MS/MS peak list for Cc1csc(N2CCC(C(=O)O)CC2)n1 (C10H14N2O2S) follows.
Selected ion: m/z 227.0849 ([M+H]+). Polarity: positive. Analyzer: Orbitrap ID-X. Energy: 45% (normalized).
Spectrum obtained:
strong (>30%): 127.032 181.079
medium (5-30%): 153.048 209.074 227.085
weak (<5%): 55.054 67.054 73.010 100.021 115.032 179.063 180.071 191.063
